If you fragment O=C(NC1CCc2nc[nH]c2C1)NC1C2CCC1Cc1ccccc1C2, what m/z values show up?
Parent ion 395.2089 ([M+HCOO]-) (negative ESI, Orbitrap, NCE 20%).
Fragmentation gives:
349.204	100	C21H25N4O-
44.998	50
327.104	24
119.061	3	C7H7N2-
